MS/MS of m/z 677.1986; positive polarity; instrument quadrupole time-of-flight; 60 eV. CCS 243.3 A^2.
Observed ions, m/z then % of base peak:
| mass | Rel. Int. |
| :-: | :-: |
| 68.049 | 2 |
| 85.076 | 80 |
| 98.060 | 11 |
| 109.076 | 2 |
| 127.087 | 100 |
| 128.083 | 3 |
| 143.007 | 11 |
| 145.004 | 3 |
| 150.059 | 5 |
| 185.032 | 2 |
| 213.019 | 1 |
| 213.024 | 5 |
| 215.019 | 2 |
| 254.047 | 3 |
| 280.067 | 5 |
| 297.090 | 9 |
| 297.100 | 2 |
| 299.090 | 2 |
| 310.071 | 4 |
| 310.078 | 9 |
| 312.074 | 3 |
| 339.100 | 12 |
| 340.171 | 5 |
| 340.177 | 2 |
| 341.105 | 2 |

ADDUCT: [2M+H]+
FORMULA: C15H16ClFN4O2
SMILES: C1CC(N)(c2nc(Cc3cccc(Cl)c3F)no2)CN1C(C)=O
